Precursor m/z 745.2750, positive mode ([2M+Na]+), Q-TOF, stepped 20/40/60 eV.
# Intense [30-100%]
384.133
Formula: C21H19N3O3
Precursor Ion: C42H38N6NaO6+
